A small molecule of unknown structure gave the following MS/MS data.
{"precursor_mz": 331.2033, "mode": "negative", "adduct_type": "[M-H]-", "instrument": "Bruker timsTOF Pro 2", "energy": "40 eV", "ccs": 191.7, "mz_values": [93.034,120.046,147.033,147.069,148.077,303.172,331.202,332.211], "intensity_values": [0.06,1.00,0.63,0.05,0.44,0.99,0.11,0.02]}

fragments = 303.172 C17H23N2O3-; 148.077 C9H10NO-; 147.069 C9H9NO-; 147.033 C8H5NO2-; 120.046 C7H6NO-; 93.034 C6H5O-
formula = C19H28N2O3
rdbe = 7
groups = amide; secondary amine; benzene ring
smiles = CC(C)C(NC1CCOCC1)C(=O)Nc1ccc2c(c1)CCCO2
